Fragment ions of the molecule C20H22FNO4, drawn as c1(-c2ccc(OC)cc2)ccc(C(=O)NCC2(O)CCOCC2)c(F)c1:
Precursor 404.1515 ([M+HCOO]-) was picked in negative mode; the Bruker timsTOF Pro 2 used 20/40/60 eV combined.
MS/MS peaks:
131.0493 4
156.0654 3 C7H10NO3-
181.0656 13 C13H9O-
201.0729 8 C13H10FO-
338.1396 9 C20H20NO4-
358.1456 100 C20H21FNO4-
Ion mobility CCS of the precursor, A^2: 204.8
